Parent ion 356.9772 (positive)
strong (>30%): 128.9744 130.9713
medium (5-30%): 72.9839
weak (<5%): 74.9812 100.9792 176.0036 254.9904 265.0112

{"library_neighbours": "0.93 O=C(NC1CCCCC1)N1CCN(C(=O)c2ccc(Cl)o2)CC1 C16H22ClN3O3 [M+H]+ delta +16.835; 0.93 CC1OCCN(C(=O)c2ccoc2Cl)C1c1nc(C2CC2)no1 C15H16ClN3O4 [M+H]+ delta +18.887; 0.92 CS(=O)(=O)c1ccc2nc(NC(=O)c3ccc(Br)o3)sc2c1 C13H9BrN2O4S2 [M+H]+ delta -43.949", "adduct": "[M+H]+", "formula": "C13H9ClN2O4S2", "fragments": "128.9744 C5H2ClO2+; 72.9839 C3H2Cl+", "rdbe": "10", "smiles": "CS(=O)(=O)c1ccc2nc(NC(=O)c3ccc(Cl)o3)sc2c1", "instrument": "Bruker timsTOF Pro 2", "collision_energy": "40 eV", "ccs": "182.6"}
